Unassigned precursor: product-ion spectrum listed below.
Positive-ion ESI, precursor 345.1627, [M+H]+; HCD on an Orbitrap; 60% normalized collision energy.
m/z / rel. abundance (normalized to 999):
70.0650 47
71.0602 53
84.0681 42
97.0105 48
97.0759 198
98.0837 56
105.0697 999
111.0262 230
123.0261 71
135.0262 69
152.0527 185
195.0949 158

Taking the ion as [M+H]+, the neutral mass is 345.1627 - 1.0073 = 344.1554 Da.
Of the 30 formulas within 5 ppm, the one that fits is C19H24N2O2S (-1.2 ppm, RDBE 9).
MS2 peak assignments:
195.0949 C10H15N2S+, loss of C9H10O2
152.0527 C8H10NS+, loss of C11H15NO2
111.0262 C6H7S+, loss of C13H18N2O2
105.0697 C8H9+, loss of C11H16N2O2S
97.0759 C5H9N2+, loss of C14H16O2S
Rough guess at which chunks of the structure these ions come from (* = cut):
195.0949 *C(CN1CCN(*)CC1)c1cccs1
111.0262 *CC(*)c1cccs1
105.0697 *Cc1cccc(C)c1
97.0759 *CN1CCN(*)CC1
Candidate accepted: C1CN(CC(O)c2cccs2)CCN1C(=O)Cc1cccc(C)c1, C19H24N2O2S.
